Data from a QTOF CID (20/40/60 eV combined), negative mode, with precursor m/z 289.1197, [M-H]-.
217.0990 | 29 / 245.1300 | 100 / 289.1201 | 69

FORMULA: C15H18N2O4
FRAGMENTS: 245.1300 C14H17N2O2-, 217.0990 C12H13N2O2-
SMILES: CCN1CCCN(C(=O)c2cccc(C(=O)O)c2)CC1=O
